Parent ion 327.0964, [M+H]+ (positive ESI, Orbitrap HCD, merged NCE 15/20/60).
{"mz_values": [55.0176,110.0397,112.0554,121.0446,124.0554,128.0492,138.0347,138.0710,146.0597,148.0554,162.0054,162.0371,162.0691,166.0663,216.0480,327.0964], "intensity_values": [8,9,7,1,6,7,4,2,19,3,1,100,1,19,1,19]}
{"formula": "C18H15FN2OS", "smiles": "O=C(CCSc1ccc2ccccc2n1)Nc1ccc(F)cc1"}
